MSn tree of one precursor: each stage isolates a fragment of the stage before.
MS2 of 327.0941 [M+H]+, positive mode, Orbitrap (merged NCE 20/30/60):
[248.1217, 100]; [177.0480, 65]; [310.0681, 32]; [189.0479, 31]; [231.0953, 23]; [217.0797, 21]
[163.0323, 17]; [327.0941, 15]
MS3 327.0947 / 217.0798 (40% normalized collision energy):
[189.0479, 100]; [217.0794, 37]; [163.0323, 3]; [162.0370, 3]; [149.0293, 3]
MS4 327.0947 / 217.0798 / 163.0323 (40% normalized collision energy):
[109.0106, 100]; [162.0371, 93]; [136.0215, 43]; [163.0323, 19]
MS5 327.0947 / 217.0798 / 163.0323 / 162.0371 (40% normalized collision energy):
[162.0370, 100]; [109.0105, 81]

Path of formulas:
C13H19N4O2S2+, minus CH6N2O2S gives C12H13N2S+, minus C4H6 gives C8H7N2S+
Question: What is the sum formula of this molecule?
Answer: C13H18N4O2S2
Question: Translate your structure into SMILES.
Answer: NS(=O)(=O)NCC1CCCN(c2nc3ccccc3s2)C1
